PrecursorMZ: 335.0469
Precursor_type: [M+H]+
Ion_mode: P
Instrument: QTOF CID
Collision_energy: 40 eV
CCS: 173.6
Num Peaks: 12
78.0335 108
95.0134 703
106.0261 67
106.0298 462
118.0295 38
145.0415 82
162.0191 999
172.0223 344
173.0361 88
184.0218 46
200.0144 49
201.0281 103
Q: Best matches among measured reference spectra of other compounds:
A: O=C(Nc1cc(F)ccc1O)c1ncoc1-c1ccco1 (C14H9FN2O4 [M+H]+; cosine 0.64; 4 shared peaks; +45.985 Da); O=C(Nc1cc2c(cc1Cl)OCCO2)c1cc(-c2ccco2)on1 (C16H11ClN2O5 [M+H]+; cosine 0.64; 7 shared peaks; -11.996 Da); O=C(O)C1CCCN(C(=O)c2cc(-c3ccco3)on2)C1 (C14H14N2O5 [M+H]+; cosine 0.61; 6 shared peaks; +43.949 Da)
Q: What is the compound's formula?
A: C15H8F2N2O5
Q: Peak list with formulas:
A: 201.0281 C10H5N2O3+; 162.0191 C8H4NO3+; 78.0335 C5H4N+
Q: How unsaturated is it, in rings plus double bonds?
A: 12
Q: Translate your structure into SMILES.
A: O=C(Nc1ccc2c(c1)OC(F)(F)O2)c1cc(-c2ccco2)on1
Q: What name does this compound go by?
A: N-(2,2-difluoro-1,3-dioxaindan-5-yl)-5-(furan-2-yl)-1,2-oxazole-3-carboxamide
